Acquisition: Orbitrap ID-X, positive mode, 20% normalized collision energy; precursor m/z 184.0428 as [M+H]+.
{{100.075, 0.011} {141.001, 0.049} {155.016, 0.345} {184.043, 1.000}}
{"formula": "C8H9NO2S", "fragments": "155.016 C7H7O2S+, 141.001 C6H5O2S+", "smiles": "O=C(O)c1cc2c(s1)CCNC2"}
